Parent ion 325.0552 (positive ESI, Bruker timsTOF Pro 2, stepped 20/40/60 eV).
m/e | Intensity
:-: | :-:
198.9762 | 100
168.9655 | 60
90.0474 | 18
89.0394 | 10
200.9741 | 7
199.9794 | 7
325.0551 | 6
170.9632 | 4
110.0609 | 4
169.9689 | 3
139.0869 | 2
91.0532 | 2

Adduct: [M+H]+
Formula: C14H17BrN2O2
Smiles: COc1cc(Br)ccc1CNC(=O)N1CC2(CC2)C1
